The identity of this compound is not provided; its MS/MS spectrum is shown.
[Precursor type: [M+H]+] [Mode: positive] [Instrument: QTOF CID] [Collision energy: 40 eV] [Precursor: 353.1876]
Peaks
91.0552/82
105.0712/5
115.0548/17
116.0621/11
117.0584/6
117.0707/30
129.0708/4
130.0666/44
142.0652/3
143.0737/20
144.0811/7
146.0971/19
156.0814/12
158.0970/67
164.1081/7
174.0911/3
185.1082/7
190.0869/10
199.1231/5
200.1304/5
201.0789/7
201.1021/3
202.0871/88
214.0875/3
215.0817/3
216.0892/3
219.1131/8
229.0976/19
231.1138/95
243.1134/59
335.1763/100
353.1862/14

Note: [M+H]+ assumed; M = 353.1876 - 1.0073 = 352.1803 Da.
Candidates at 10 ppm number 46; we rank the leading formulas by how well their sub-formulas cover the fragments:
C14H24N8OS +2.7 ppm, 100%
C21H24N2O3 +4.6 ppm, 100%
C15H25N6O2P +7.6 ppm, 100%
Fragment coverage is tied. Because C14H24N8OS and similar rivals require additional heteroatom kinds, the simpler C21H24N2O3 is chosen (+4.6 ppm; RDBE 11).
Observed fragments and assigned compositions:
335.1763 C21H23N2O2+, loss of water (H2O)
231.1138 C13H15N2O2+, loss of C8H10O
202.0871 C12H12NO2+, loss of C9H13NO
158.0970 C11H12N+, loss of C10H13NO3
91.0552 C7H7+, loss of C14H18N2O3; benzyl/tropylium
Fragment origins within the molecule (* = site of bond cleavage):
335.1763 *C(Cc1ccccc1)CN1CCc2c(cccc2N2CCOC2=O)C1
231.1138 *CN1CCc2c(cccc2N2CCOC2=O)C1
202.0871 *CCc1c(C*)cccc1N1CCOC1=O
91.0552 *Cc1ccccc1
Compound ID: 3-[2-(2-hydroxy-3-phenylpropyl)-1,2,3,4-tetrahydroisoquinolin-5-yl]-1,3-oxazolidin-2-one; molecular formula C21H24N2O3; SMILES O=C1OCCN1c1cccc2c1CCN(CC(O)Cc1ccccc1)C2
The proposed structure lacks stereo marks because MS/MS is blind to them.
